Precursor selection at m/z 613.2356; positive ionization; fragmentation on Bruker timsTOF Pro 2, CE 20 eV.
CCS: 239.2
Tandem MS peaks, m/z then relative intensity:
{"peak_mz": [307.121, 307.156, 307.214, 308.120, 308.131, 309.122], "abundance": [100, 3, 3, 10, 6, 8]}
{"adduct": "[2M+H]+", "formula": "C16H19ClN2O2", "precursor_ion": "C32H39Cl2N4O4+", "fragments": "307.121 C16H20ClN2O2+", "rdbe": "8"}
